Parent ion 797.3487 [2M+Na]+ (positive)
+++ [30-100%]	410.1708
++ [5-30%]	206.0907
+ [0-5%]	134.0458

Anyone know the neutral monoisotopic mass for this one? 387.1794. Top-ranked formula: C20H25N3O5. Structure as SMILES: C(Oc1ccc(C=CC)cc1OC)C(=O)N1CC(O)CC1c1nnc(CC)o1. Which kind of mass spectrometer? Bruker timsTOF Pro 2. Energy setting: 20/40/60 eV combined. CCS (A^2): 277.0.
